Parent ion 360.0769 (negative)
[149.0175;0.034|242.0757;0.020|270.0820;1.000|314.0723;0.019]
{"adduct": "[M+HCOO]-", "formula": "C14H13N5O2S", "fragments": "270.0820 C13H12N5S-, 149.0175 C7H5N2S-", "groups": "carboxylic acid, benzene ring, pyrrolidine, thiazole", "smiles": "O=C(O)c1cn(C2CCN(c3nc4ccccc4s3)C2)nn1", "instrument": "Orbitrap ID-X", "collision_energy": "NCE 15"}
